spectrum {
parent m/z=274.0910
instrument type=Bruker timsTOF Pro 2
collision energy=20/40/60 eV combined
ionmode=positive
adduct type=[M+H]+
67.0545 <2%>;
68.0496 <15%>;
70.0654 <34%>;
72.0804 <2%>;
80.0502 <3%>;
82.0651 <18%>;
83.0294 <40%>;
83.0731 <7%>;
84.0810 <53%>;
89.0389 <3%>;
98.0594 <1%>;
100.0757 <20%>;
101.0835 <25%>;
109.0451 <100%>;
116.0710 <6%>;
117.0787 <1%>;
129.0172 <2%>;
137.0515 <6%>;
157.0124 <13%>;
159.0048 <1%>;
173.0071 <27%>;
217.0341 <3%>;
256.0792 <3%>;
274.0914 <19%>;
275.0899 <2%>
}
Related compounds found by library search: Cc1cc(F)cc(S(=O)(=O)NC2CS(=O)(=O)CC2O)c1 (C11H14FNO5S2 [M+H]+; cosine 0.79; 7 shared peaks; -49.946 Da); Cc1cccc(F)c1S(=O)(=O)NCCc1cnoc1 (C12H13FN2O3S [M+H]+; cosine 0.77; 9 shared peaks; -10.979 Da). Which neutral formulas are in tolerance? C12H16FNO3S (+0.8 ppm), C12H13F2NO4 (+9.0 ppm), C12H11N5O3 (-9.0 ppm); 28 CHNOPSFCl formulas within 10 ppm. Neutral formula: C12H16FNO3S. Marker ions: 109.0451 = fluorobenzyl. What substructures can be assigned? alcohol; sulfonamide; benzene ring; aryl fluoride. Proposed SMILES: Cc1cc(S(=O)(=O)N(CCO)C2CC2)ccc1F. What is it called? N-cyclopropyl-4-fluoro-N-(2-hydroxyethyl)-3-methylbenzene-1-sulfonamide.
